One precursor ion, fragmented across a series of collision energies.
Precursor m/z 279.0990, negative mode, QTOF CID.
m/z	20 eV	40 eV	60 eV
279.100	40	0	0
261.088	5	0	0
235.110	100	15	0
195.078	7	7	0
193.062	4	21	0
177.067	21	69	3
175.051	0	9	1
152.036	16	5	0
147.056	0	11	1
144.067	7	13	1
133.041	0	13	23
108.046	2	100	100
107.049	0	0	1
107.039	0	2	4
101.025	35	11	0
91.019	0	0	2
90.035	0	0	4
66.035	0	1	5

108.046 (C6H6NO-) becomes the base peak at high energy, while 235.110 (C12H15N2O3-) holds that role at low energy.
Q: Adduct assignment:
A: [M-H]-
Q: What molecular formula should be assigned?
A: C13H16N2O5
Q: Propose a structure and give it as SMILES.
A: OC(=O)CC1COCCN1C(=O)c1ccc(C)[nH]c1=O
